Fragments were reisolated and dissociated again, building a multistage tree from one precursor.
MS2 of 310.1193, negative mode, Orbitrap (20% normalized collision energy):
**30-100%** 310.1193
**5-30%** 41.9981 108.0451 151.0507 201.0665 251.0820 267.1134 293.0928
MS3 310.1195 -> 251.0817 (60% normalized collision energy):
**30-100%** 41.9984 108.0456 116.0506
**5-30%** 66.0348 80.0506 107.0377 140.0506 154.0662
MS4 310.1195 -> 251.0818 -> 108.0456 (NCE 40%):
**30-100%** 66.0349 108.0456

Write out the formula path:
C17H16N3O3- -(C2H5NO)-> C15H11N2O2- -(C9H5NO)-> C6H6NO-
- Which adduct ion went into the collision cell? [M-H]-
- Deduce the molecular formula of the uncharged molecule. C17H17N3O3
- Please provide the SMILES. Cc1cc(C(=O)N2Cc3ccccc3CC2C(N)=O)cc(=O)[nH]1
